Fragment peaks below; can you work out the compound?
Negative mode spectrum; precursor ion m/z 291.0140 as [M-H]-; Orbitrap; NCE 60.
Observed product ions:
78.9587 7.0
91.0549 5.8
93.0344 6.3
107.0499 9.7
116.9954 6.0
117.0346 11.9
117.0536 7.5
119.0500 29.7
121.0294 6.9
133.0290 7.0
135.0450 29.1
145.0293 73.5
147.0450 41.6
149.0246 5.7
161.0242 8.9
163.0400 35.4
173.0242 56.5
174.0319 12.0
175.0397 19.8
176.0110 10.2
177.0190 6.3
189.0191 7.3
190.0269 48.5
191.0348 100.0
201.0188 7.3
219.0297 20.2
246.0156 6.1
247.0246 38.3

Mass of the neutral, [M-H]- basis: 291.0140 + 1.0073 = 292.0213 Da
How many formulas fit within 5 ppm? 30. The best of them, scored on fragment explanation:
C11H10F2O5S -1.5 ppm, 96%
C13H8O8 -2.2 ppm, 96%
C14H9FO4S +2.5 ppm, 87%
Parsimony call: C13H8O8 (-2.2 ppm, RDBE 10) beats C11H10F2O5S, which covers the fragments equally but needs more heteroatom kinds.
What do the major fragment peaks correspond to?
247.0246 C12H7O6-, loss of carbon dioxide (CO2)
219.0297 C11H7O5-, loss of C2O3
191.0348 C10H7O4-, loss of C3O4
190.0269 C10H6O4-, loss of C3HO4
176.0110 C9H4O4-, loss of C4H3O4
175.0397 C10H7O3-, loss of C3O5
174.0319 C10H6O3-, loss of C3HO5
173.0242 C10H5O3-, loss of C3H2O5
163.0400 C9H7O3-, loss of C4O5
Substructures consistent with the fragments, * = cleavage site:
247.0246 *C1CC(=O)c2oc(=O)c3cc(O)c(O)c(O)c3c21
Compound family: Phenylpropanoids and polyketides > Isocoumarins and derivatives
Has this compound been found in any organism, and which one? Punica granatum, Phyllanthus niruri and others
On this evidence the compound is (1S)-7,8,9-trihydroxy-3,5-dioxo-1,2-dihydrocyclopenta[c]isochromene-1-carboxylic acid (C13H8O8), SMILES O=C1CC(C(=O)O)c2c1oc(=O)c1cc(O)c(O)c(O)c21.
